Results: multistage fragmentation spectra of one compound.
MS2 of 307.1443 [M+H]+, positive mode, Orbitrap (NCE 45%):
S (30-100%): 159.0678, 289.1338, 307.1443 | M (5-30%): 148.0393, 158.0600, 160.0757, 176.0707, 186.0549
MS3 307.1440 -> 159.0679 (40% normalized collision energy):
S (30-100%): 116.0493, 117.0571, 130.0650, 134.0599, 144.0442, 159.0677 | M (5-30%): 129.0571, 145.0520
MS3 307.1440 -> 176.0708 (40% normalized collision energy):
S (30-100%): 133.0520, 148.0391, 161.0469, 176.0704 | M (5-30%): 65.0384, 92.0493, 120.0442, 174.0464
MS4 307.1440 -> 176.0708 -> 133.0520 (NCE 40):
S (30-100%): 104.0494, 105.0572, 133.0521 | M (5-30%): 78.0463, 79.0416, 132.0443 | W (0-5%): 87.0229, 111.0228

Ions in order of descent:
C19H19N2O2+ -(C9H10NO)-> C10H9NO+
{"formula": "C19H18N2O2", "smiles": "CCc1ccccc1NC(=O)c1ccnc2ccc(OC)cc12"}
